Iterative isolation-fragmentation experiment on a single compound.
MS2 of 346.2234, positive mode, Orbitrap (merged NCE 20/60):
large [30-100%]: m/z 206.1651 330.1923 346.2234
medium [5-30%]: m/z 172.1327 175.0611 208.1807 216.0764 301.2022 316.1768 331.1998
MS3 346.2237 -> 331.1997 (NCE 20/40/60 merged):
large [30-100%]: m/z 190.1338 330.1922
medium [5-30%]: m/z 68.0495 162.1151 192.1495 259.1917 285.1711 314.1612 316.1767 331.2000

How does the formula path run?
C18H28N5O2+ -(CH3)-> C17H25N5O2+
ADDUCT	[M+H]+
FORMULA	C18H27N5O2
SMILES	CC(C)c1nc(N2CCCC3(C2)NC(=O)NC3=O)cc(C(C)(C)C)n1
